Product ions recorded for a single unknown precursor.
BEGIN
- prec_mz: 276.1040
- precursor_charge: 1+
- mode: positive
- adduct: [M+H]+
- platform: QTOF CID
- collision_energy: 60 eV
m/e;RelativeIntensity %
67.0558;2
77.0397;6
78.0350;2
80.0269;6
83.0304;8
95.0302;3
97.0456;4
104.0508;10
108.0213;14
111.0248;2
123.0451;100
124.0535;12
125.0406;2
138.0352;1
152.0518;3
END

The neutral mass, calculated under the [M+H]+ assumption, is 276.1040 - 1.0073 = 275.0967 Da.
Within 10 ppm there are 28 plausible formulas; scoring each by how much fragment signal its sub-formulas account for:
C12H15F2NO4 -0.7 ppm, 100%
C8H14FN7OS +1.0 ppm, 100%
C15H14FNO3 +3.5 ppm, 100%
C8H11F2N7O2 +9.1 ppm, 100%
In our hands C15H14FNO3 and C12H15F2NO4 covered the product ions equally; we went with C15H14FNO3 (+3.5 ppm, RDBE 9).
Candidate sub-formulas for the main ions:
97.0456 C6H6F+, loss of C9H9NO3
95.0302 C6H4F+, loss of C9H11NO3
83.0304 C5H4F+, loss of C10H11NO3
Interpreted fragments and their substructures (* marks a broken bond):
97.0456 *c1ccc(F)cc1*
95.0302 *c1ccc(F)cc1*
What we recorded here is 4-(5-ethylfuran-2-carbonyl)-7-fluoro-3,4-dihydro-2H-1,4-benzoxazine, with formula C15H14FNO3 and SMILES CCc1ccc(C(=O)N2CCOc3cc(F)ccc32)o1.
